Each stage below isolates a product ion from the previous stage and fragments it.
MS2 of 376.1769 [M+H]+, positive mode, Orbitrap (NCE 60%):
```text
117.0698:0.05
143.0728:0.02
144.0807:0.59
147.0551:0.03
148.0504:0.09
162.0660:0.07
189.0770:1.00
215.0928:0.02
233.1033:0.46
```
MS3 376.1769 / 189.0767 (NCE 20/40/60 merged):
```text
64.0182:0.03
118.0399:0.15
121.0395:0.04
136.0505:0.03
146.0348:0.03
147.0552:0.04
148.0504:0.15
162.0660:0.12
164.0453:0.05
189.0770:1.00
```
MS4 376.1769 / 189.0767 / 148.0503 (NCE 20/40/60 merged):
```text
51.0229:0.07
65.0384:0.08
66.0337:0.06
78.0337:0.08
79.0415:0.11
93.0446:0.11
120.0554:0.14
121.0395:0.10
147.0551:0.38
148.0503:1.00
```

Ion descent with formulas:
C21H22N5O2+, minus C12H13NO gives C9H9N4O+, minus C2H3N gives C7H6N3O+
{"formula": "C21H21N5O2", "smiles": "O=c1c2cnc(N3CCOCC3)nc2ccn1CCc1c[nH]c2ccccc12"}
